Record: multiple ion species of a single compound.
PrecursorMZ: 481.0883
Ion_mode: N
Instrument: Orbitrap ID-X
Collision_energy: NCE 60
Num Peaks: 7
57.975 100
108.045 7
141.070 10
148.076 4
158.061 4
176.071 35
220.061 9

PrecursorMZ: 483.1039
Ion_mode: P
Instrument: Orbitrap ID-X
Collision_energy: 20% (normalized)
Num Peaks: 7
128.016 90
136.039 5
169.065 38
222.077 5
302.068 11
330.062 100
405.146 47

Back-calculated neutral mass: 482.0956 from 481.0883 as [M-H]-, 482.0966 from 483.1039 as [M+H]+.
1. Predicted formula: C24H22N2O5S2
2. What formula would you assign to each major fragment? from the [M-H]- precursor, 220.061 C11H10NO4-, 176.071 C10H10NO2-, 148.076 C9H10NO-, 108.045 C6H6NO-, 57.975 CNS-
3. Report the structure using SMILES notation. CC(=Cc1ccccc1)C=C1SC(=S)N(CCCC(=O)Nc2ccc(C(=O)O)c(O)c2)C1=O
